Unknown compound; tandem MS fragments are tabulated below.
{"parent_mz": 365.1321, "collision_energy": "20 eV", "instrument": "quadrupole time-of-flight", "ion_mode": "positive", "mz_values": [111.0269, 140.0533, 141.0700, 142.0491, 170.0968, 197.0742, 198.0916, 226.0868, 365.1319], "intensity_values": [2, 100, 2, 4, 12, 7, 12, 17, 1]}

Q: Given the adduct [M+H]+, what is the neutral mass? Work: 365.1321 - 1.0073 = 364.1248 Da.
Taking C21H20N2O2S from the 115 candidates at 10 ppm (+0.8 ppm error, RDBE 13).
Product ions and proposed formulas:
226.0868 C14H12NO2+, loss of C7H9NS
198.0916 C13H12NO+, loss of C8H9NOS
197.0742 C9H13N2OS+, loss of C12H8O
170.0968 C12H12N+, loss of C9H9NO2S
140.0533 C7H10NS+, loss of C14H11NO2
Substructures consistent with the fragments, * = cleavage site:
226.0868 *C(=O)CNC(=O)Cc1cccc2ccccc12
198.0916 *CNC(=O)Cc1cccc2ccccc12
197.0742 *NCC(=O)N1CCc2sccc2C1
140.0533 *N1CCc2sccc2C1
The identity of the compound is O=C(Cc1cccc2ccccc12)NCC(=O)N1CCc2sccc2C1, formula C21H20N2O2S.
